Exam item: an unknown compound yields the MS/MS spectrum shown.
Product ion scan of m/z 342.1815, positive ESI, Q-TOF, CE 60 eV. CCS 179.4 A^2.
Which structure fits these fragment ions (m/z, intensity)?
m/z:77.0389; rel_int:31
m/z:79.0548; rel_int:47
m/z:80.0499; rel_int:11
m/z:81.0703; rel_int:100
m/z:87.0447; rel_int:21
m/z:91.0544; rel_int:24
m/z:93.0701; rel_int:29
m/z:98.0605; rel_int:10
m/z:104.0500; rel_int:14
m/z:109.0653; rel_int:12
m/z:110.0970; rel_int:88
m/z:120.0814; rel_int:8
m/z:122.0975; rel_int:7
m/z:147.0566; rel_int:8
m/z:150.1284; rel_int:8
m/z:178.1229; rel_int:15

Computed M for [M+H]+: 342.1815 - 1.0073 = 341.1742
Candidates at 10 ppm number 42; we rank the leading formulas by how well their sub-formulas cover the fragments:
C19H23N3O3 +0.8 ppm, 100%
C16H24FN3O4 -2.5 ppm, 100%
C13H24N7O2P +3.9 ppm, 100%
Rather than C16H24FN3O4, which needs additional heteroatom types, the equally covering C19H23N3O3 is selected (+0.8 ppm, RDBE 10).
Main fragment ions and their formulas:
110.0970 C7H12N+, loss of C12H12N2O3
93.0701 C7H9+, loss of C12H15N3O3
81.0703 C6H9+, loss of C13H15N3O3
79.0548 C6H7+, loss of C13H17N3O3
77.0389 C6H5+, loss of C13H19N3O3; phenyl
Structure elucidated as c1(C23CCCC2CN(CCCC(=O)O)C3)nc(-c2ccccc2)no1; its formula is C19H23N3O3.
Note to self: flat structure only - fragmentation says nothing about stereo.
